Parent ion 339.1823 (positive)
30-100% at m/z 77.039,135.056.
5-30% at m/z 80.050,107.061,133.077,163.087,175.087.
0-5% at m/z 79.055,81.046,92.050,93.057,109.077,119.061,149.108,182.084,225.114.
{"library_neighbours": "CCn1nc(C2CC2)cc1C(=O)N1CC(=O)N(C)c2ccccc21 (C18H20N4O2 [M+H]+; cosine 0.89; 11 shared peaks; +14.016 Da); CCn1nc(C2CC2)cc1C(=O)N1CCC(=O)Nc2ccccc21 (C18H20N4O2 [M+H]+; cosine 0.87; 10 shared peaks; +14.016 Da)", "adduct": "[M+H]+", "neutral_mass": "338.1743", "formula": "C19H22N4O2", "fragments": "135.056 C7H7N2O+, 133.077 C8H9N2+, 77.039 C6H5+", "name": "4-(3-cyclopropyl-1-ethyl-1H-pyrazole-5-carbonyl)-3,3-dimethyl-1,2,3,4-tetrahydroquinoxalin-2-one", "smiles": "CCn1nc(C2CC2)cc1C(=O)N1c2ccccc2NC(=O)C1(C)C", "instrument": "Bruker timsTOF Pro 2", "collision_energy": "60 eV", "ccs": "181.4"}
